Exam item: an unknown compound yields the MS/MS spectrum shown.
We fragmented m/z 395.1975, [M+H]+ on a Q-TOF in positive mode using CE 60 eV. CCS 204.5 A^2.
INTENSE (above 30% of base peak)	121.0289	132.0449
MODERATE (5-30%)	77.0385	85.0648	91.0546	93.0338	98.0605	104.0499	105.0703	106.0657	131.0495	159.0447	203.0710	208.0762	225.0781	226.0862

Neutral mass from [M+H]+: 395.1975 - 1.0073 = 394.1902 Da.
The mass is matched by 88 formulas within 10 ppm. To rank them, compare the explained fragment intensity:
C23H26N2O4 +2.5 ppm, 100%
C20H27FN2O5 -0.4 ppm, 96%
C16H26N8O2S +0.7 ppm, 96%
C21H23FN6O -3.8 ppm, 65%
Formula C23H26N2O4 matches the most product ion signal (+2.5 ppm, 12 rings plus double bonds).
Interpreting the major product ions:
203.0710 C12H11O3+, loss of C11H16N2O
159.0447 C10H7O2+, loss of C13H20N2O2
132.0449 C8H6NO+, loss of C15H21NO3
131.0495 C9H7O+, loss of C14H20N2O3
121.0289 C7H5O2+, loss of C16H22N2O2
93.0338 C6H5O+, loss of C17H22N2O3
91.0546 C7H7+, loss of C16H20N2O4; benzyl/tropylium
Substructure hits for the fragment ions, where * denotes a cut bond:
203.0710 *C(=O)c1ccc(OCC2CCCO2)cc1
132.0449 *Cc1cccc(NC(*)=O)c1
121.0289 *Oc1ccc(C(*)=O)cc1
93.0338 *Oc1ccc(*)cc1
Formula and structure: C23H26N2O4; O=C(Nc1cccc(CN2CCCC2=O)c1)c1ccc(OCC2CCCO2)cc1
